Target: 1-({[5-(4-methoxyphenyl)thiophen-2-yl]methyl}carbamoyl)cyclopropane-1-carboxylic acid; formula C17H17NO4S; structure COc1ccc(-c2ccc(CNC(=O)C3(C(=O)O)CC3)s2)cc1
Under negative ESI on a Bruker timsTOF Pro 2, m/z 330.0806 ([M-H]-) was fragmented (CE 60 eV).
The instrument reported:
Abundant [30-100%] at m/z 174.015 [C10H6OS-], 175.022 [C10H7OS-], 201.026 [C11H7NOS-], 202.033 [C11H8NOS-].
Less abundant [5-30%] at m/z 93.035 [C6H5O-], 117.035, 135.999, 141.035, 143.049, 146.018 [C9H6S-], 168.045, 170.061, 200.017 [C11H6NOS-].
Low abundance [0-5%] at m/z 107.991 [C5H2NS-], 118.030, 189.038 [C11H9OS-].
